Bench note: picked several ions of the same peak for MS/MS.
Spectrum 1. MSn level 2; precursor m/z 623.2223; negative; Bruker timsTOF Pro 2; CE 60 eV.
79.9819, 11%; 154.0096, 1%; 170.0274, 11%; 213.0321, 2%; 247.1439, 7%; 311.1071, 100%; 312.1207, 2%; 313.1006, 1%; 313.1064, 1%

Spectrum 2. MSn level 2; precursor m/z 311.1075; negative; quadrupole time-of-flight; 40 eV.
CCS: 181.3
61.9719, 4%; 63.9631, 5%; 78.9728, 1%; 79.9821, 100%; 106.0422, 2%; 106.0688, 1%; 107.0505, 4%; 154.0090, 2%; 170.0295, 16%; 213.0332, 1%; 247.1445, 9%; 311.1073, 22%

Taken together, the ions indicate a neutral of 312.1148 from 623.2223 as [2M-H]-, 312.1148 from 311.1075 as [M-H]-.
formula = C14H20N2O4S
fragments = from the [M-H]- precursor, 170.0295 C7H8NO2S-; 107.0505 C7H7O-; 79.9821 H2NO2S-; 63.9631 O2S-; 61.9719 NOS-
smiles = Cc1ccc(S(N)(=O)=O)c(C(=O)NC2CCCOCC2)c1
